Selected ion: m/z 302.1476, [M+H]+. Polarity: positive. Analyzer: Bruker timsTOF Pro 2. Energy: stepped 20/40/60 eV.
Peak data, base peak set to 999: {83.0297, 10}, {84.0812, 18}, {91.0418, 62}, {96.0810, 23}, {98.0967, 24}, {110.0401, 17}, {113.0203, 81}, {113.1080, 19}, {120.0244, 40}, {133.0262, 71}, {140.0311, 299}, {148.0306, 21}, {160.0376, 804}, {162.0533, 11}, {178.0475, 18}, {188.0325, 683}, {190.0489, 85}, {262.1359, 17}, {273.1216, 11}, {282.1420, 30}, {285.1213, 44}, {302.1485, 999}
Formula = C14H18F3N3O
Smiles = c1(C(=O)N2CC(C)C(CN)C2)cc(C(F)(F)F)cnc1C
